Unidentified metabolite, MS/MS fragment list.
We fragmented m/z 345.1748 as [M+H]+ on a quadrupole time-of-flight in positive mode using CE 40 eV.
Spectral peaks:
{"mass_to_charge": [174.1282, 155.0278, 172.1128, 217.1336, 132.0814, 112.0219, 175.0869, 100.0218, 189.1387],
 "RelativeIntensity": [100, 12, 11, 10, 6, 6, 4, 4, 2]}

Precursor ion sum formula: C18H25N4OS+. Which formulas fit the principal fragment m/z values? 217.1336 C13H17N2O+, 175.0869 C10H11N2O+, 174.1282 C12H16N+, 172.1128 C12H14N+, 155.0278 C6H7N2OS+, 132.0814 C9H10N+, 112.0219 C5H6NS+, 100.0218 C4H6NS+. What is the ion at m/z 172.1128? C12H14N+. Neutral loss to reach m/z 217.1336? C5H8N2S. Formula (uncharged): C18H24N4OS. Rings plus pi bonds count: 9. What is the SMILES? Cc1ncc(CNC(=O)NC(C)c2cccc(N3CCCC3)c2)s1.
